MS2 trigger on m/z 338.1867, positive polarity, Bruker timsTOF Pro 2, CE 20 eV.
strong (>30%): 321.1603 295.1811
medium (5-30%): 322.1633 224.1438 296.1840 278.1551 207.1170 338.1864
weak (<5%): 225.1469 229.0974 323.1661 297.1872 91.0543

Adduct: [M+H]+
Formula: C20H23N3O2
Groups: amide, urea, benzene ring
Smiles: NC(=O)NCCC(=O)N1CCc2ccccc2C1Cc1ccccc1
